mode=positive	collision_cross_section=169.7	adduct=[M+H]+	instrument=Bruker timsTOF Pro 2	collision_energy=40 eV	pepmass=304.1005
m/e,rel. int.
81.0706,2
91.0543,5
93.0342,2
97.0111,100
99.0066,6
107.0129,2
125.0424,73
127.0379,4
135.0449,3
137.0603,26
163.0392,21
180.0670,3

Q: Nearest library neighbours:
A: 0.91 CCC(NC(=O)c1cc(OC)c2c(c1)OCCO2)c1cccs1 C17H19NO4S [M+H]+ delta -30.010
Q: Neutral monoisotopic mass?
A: 303.0929
Q: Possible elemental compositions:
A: C8H19ClFN5O2S (+0.1 ppm), C16H17NO3S (+1.0 ppm), C14H14FN5S (-7.2 ppm), C8H13F4N5O3 (-7.4 ppm); 46 CHNOPSFCl formulas within 10 ppm
Q: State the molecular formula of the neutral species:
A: C16H17NO3S
Q: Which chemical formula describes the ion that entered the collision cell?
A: C16H18NO3S+
Q: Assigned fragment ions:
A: 163.0392 C9H7O3+, 137.0603 C8H9O2+, 125.0424 C7H9S+, 97.0111 C5H5S+, 91.0543 C7H7+
Q: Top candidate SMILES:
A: O1CCOc2cc(C(=O)NC(CC)c3cccs3)ccc21
